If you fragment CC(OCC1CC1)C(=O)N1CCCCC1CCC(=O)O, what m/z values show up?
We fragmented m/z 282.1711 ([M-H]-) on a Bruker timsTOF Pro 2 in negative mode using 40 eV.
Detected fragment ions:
69.035[123] = C4H5O-
70.030[93] = C3H4NO-
71.050[32] = C4H7O-
110.096[43] = C7H12N-
138.092[72] = C8H12NO-
156.103[999] = C8H14NO2-
166.123[655] = C10H16NO-
238.182[53] = C14H24NO2-
Collision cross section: 169.6
